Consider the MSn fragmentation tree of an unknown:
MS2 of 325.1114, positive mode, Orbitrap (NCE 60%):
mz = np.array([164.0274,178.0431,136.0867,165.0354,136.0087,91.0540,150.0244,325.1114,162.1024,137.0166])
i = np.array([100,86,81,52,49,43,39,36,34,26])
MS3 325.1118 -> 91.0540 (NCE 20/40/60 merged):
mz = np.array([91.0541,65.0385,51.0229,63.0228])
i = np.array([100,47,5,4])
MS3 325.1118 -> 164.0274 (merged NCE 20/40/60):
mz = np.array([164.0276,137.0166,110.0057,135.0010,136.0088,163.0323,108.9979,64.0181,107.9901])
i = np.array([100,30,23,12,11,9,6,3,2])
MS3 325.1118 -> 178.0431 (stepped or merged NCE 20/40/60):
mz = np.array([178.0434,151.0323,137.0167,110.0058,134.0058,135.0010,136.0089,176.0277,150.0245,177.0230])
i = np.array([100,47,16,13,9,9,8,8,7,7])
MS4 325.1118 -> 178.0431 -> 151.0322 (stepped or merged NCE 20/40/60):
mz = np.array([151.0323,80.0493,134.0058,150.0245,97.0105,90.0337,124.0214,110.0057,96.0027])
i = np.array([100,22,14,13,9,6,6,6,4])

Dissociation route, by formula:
C17H17N4OS+ -(C10H10N4OS)-> C7H7+
C17H17N4OS+ -(C10H11NO)-> C7H6N3S+
C17H17N4OS+ -(C9H9NO)-> C8H8N3S+ -(CHN)-> C7H7N2S+
Question: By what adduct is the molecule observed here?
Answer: [M+H]+
Question: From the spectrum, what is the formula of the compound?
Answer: C17H16N4OS
Question: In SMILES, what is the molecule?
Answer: O=C1CN(c2ncnc3ccsc23)CCN1Cc1ccccc1
